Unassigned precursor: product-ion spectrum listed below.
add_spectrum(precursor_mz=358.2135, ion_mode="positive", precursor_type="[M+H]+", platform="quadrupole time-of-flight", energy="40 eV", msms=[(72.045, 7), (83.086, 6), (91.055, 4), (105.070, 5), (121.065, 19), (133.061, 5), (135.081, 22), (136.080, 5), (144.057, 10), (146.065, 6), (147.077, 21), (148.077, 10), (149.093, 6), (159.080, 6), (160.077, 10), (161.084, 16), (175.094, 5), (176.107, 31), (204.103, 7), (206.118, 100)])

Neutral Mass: 357.2052
Precursor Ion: C20H28N3O3+
Fragments: 206.118 C12H16NO2+; 176.107 C11H14NO+; 161.084 C10H11NO+; 135.081 C9H11O+; 121.065 C8H9O+
Formula: C20H27N3O3
Rdbe: 9
Groups: methoxy; tertiary amine; benzene ring; morpholine
Smiles: N1(Cc2noc(C3CCCCC3)n2)CCOC(c2cccc(OC)c2)C1
